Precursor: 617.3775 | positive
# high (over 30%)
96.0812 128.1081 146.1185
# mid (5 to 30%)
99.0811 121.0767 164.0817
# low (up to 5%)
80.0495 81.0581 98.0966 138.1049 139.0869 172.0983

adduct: [2M+H]+
formula: C15H24N4O3
fragments: 164.0817 C8H10N3O+; 146.1185 C7H16NO2+; 128.1081 C7H14NO+; 121.0767 C7H9N2+; 99.0811 C6H11O+; 96.0812 C6H10N+
smiles: COCC1(O)CCN(C(=O)NC2CCc3cn[nH]c3C2)CC1
instrument: Bruker timsTOF Pro 2
collision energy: 60 eV
ccs: 238.8
